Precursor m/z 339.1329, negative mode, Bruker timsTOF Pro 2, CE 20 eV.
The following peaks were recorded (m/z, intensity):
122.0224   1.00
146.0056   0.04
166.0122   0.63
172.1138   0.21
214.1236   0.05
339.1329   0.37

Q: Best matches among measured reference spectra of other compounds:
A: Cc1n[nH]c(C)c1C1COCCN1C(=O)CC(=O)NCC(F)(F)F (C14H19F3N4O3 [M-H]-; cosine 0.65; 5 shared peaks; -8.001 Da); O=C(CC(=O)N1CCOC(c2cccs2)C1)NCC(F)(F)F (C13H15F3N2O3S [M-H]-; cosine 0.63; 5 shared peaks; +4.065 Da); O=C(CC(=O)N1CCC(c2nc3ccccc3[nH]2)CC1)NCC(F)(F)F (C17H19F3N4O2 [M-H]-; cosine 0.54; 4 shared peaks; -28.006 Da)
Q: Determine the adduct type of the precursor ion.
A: [M-H]-
Q: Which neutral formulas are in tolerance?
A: C9H21ClF4N6O (+0.1 ppm), C13H25ClN2O6 (+0.2 ppm), C12H25N2O7P (+0.7 ppm), C17H19F3N2O2 (+0.9 ppm), C12H20ClF3N6 (+3.4 ppm); 62 CHNOPSFCl formulas within 10 ppm
Q: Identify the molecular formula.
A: C17H19F3N2O2
Q: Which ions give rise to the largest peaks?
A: 214.1236 C14H16NO-, 166.0122 C5H3F3NO2-, 146.0056 C5H2F2NO2-, 122.0224 C4H3F3N-
Q: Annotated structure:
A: C1CCCC12CN(C(=O)CC(=O)NCC(F)(F)F)c1ccccc12
